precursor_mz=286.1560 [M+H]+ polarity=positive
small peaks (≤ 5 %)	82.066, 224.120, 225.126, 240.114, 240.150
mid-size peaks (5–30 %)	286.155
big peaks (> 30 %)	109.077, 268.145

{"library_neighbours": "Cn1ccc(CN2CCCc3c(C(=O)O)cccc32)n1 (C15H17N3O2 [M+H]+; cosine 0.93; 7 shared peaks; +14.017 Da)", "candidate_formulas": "C15H24ClNO2 (-2.9 ppm), C7H21FN7O2P (+3.1 ppm), C16H19N3O2 (+3.5 ppm), C12H25ClFNO3 (-6.9 ppm), C9H16FN9O (+8.9 ppm); 20 CHNOPSFCl formulas within 10 ppm", "formula": "C16H19N3O2", "smiles": "OC(=O)c1cccc2c1CCCN2Cc1cc(C)n(C)n1", "instrument": "Bruker timsTOF Pro 2", "collision_energy": "20/40/60 eV combined"}
